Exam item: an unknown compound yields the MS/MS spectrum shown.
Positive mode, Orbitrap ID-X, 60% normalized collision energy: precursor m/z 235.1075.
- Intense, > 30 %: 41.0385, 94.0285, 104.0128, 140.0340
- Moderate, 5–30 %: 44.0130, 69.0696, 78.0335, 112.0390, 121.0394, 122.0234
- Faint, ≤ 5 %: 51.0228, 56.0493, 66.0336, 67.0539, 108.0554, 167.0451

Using [M+H]+, the arithmetic 235.1075 - 1.0073 gives 234.1002 Da for M.
Candidates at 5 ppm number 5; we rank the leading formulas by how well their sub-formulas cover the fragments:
C12H14N2O3 -0.9 ppm, 99%
C10H16F2N2S 0.0 ppm, 68%
C6H15N6O2P +3.5 ppm, 50%
Second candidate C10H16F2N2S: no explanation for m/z 94.0285. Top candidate C12H14N2O3: C5H4NO+.
Fragment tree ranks C12H14N2O3 first (-0.9 ppm, RDBE 7).
Which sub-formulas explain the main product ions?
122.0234 C6H4NO2+, loss of C6H11NO
104.0128 C6H2NO+, loss of C6H13NO2
94.0285 C5H4NO+, loss of C7H11NO2
78.0335 C5H4N+, loss of C7H11NO3
69.0696 C5H9+, loss of C7H6N2O3
44.0130 CH2NO+, loss of C11H13NO2
41.0385 C3H5+, loss of C9H10N2O3
The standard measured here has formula C12H14N2O3 and structure CC1(NC(=O)c2cccc(C(=O)O)n2)CCC1.
